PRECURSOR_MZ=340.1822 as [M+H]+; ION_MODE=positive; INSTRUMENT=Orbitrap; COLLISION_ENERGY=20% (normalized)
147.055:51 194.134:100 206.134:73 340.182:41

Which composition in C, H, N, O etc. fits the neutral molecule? C20H22FN3O
Ontology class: Benzylpiperidines
Structure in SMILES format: c1(O)ccc2nc(CN3CCC(Cc4ccccc4F)CC3)[nH]c2c1
